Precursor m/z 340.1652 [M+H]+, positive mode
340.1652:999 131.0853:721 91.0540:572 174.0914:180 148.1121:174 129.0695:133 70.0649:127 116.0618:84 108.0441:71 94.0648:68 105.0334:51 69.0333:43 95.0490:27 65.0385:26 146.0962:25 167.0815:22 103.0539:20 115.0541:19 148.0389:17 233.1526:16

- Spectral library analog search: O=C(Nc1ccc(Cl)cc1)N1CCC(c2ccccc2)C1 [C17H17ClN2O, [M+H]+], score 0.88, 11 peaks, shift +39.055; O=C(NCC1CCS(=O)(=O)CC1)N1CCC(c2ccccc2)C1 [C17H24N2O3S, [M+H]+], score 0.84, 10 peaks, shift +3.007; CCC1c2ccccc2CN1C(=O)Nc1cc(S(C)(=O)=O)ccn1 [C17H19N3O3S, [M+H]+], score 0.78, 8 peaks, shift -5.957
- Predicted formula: C19H21N3O3
- Which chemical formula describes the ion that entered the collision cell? C19H22N3O3+
- Major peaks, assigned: 174.0914 C11H12NO+, 148.1121 C10H14N+, 131.0853 C10H11+, 129.0695 C10H9+, 91.0540 C7H7+
- Indicative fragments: 91.0540 = benzyl/tropylium; 70.0649 = pyrrolinium (proline/pyrrolidine immonium)
- Can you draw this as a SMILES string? NC(=O)COc1ccc(NC(=O)N2CCCC2c2ccccc2)cc1
- MS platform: Orbitrap ID-X, MSn scans merged into one pseudo-MS2
- CE: merged NCE 15/20/40/60
